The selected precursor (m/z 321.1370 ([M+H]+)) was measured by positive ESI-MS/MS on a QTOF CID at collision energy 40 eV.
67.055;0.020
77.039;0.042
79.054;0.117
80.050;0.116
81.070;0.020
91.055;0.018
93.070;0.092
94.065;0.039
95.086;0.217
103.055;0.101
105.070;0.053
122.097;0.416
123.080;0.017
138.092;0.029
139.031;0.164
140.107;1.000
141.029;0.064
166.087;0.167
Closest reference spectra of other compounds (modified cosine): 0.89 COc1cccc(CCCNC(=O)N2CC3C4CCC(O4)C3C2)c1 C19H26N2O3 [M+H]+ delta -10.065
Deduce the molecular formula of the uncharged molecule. C17H21ClN2O2
Class-specific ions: 77.039 = phenyl
Functional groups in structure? urea; benzene ring; pyrrolidine; aryl chloride
Molecular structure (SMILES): CC(NC(=O)N1CC2C3CCC(O3)C2C1)c1cccc(Cl)c1
